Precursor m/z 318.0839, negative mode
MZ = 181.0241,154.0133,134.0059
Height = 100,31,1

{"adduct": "[M-H]-", "neutral_mass": "319.0903", "formula": "C14H14FN5OS", "rdbe": "10", "smiles": "Cc1cc2sc(NC(=O)NCc3ccnn3C)nc2cc1F", "instrument": "Bruker timsTOF Pro 2", "collision_energy": "40 eV", "ccs": "187.0"}
